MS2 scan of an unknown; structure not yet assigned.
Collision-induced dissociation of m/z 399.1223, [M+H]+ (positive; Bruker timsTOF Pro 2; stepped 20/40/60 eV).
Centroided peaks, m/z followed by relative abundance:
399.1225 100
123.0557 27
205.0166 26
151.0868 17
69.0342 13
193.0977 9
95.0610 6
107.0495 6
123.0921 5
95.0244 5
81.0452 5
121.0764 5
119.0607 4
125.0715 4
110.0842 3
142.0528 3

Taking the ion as [M+H]+, the neutral mass is 399.1223 - 1.0073 = 398.1150 Da.
Accurate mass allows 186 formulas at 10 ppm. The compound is C20H19ClN4O3 (+1.1 ppm, 13 rings plus double bonds).
Consistent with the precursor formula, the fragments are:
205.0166 C10H6ClN2O+, loss of C10H14N2O2
151.0868 C8H11N2O+, loss of C12H9ClN2O2
123.0557 C6H7N2O+, loss of C14H13ClN2O2
95.0610 C5H7N2+, loss of C15H13ClN2O3
69.0342 C4H5O+, loss of C16H15ClN4O2
These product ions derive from CCn1nccc1C1OCCC1c1nc(-c2cc3cc(Cl)cc(C)c3o2)no1, molecular formula C20H19ClN4O3.
